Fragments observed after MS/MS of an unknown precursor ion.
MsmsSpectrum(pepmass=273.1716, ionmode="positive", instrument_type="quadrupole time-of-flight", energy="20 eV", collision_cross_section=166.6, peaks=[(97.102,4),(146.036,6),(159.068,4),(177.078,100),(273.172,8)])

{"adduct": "[M+H]+", "neutral_mass": "272.1637", "precursor_ion": "C15H21N4O+", "fragments": "177.078 C8H9N4O+, 159.068 C8H7N4+, 146.036 C7H4N3O+, 97.102 C7H13+", "formula": "C15H20N4O", "rdbe": "8", "groups": "amide, imidazole, pyrimidine", "name": "N-methyl-N-(2-methylcyclohexyl)imidazo[1,2-a]pyrimidine-2-carboxamide", "smiles": "CC1CCCCC1N(C)C(=O)c1cn2cccnc2n1"}
